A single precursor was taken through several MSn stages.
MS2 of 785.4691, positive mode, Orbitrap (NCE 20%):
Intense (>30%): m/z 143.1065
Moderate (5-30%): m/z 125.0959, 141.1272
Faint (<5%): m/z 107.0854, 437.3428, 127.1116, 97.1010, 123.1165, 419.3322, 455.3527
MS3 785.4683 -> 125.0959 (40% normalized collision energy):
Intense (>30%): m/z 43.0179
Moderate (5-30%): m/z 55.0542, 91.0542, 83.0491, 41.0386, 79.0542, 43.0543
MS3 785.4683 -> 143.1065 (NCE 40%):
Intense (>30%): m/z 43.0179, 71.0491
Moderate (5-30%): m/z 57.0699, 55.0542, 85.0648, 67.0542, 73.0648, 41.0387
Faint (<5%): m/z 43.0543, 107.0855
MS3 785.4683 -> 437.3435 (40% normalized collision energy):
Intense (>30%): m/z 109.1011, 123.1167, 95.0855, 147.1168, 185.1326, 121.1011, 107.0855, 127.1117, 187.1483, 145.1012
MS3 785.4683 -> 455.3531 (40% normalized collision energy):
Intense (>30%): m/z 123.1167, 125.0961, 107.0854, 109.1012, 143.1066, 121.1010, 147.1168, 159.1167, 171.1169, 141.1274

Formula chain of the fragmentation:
C41H69O14+ -(C33H56O13)-> C8H13O+
C41H69O14+ -(C33H54O12)-> C8H15O2+
C41H69O14+ -(C11H24O12)-> C30H45O2+
C41H69O14+ -(C11H22O11)-> C30H47O3+
ADDUCT	[M+H]+
FORMULA	C41H68O14
SMILES	C1(C2(C)CCC(C(C)(C)O)O2)C(O)CC2(C)C3CC(OC4OC(CO)C(O)C(O)C4O)C4C(C)(C)C(OC5OCC(O)C(O)C5O)CCC45CC35CCC12C
NAME	Astragaloside IV
MAIN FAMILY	Fabaceae
